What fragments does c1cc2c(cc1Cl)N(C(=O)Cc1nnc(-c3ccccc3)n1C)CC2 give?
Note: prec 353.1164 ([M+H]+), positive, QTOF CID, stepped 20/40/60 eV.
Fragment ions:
weak (0-5%):
77.0394 [C6H5+], 82.0295 [C4H4NO+], 104.0504 [C7H6N+], 180.0214 [C9H7ClNO+]
medium (5-30%):
118.0656 [C8H8N+]
strong (30-100%):
172.0872 [C10H10N3+], 200.0826 [C11H10N3O+], 353.1178 [C19H18ClN4O+]
